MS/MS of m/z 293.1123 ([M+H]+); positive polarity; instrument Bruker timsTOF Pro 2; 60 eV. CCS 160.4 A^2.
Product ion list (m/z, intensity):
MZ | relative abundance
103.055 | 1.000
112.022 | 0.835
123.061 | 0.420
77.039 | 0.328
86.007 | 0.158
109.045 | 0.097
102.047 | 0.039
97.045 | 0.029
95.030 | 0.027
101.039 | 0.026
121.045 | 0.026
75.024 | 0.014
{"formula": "C15H17FN2OS", "smiles": "CC(CC(=O)NC(C)c1nccs1)c1ccc(F)cc1"}
